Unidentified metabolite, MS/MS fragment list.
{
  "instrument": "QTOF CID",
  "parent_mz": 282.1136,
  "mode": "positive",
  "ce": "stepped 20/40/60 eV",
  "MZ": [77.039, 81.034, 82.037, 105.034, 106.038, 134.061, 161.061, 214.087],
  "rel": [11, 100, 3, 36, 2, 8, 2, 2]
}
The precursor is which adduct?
[M+H]+
Which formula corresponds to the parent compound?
C17H15NO3
Putative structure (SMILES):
c1cccc(C(=O)N(Cc2ccco2)Cc2ccco2)c1
